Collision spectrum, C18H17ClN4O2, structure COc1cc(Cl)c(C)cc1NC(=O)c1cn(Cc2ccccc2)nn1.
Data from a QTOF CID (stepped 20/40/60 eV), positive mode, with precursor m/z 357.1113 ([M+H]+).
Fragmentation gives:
strong (>30%): 91.054
medium (5-30%): 120.081 130.066 158.061 186.067 301.111 314.082 357.112
weak (<5%): 65.039 103.054 182.037 294.137
CCS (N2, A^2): 187.2
